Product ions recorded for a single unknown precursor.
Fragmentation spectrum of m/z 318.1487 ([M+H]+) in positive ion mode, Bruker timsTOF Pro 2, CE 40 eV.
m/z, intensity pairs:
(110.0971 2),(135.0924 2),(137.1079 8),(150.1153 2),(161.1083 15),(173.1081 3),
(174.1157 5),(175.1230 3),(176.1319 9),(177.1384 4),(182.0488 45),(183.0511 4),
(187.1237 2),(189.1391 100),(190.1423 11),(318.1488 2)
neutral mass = 317.1407
precursor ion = C16H21ClN5+
fragments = 189.1391 C12H17N2+; 182.0488 C8H9ClN3+; 137.1079 C8H13N2+
formula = C16H20ClN5
rdbe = 9
groups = aniline nitrogen; pyrrolidine; imidazole; pyrimidine; aryl chloride
smiles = Cn1c(C2CCCN2c2ncc(Cl)cn2)nc2c1CCCC2
